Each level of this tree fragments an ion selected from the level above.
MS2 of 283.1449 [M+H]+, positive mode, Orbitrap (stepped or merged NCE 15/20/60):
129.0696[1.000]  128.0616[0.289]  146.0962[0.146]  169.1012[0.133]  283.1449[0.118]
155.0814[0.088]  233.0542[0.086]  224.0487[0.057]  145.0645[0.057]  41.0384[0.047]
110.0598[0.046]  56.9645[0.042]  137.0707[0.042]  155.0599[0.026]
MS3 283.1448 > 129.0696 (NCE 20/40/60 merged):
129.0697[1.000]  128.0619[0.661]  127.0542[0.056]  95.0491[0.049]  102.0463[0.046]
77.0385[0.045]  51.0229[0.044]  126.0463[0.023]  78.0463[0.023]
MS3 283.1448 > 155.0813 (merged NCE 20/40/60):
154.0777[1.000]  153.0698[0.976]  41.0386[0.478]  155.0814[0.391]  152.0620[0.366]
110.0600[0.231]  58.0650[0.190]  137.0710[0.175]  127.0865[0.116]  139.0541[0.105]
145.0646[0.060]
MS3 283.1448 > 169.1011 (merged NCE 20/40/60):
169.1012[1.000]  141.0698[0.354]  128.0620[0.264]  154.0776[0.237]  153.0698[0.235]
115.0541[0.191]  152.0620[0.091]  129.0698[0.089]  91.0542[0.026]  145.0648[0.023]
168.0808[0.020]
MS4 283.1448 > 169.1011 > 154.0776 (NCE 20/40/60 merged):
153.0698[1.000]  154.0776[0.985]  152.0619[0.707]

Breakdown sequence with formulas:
C17H19N2O2+ -(C7H10N2O2)-> C10H9+
C17H19N2O2+ -(C10H8)-> C7H11N2O2+
{"formula": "C17H18N2O2", "smiles": "O=C(NC1C2Cc3ccccc3C21)C1CC(C2CC2)=NO1"}
